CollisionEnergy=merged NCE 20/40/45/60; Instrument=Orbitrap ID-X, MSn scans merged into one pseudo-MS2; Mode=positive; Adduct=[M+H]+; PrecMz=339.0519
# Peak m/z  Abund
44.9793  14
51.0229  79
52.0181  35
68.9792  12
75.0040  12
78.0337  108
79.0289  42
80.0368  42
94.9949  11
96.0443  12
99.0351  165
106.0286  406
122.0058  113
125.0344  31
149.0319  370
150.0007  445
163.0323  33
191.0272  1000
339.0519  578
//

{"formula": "C14H9F3N4OS", "rdbe": "11", "name": "N-(2-methyl-1,3-benzothiazol-5-yl)-4-(trifluoromethyl)pyrimidine-2-carboxamide", "smiles": "Cc1nc2cc(NC(=O)c3nccc(C(F)(F)F)n3)ccc2s1"}
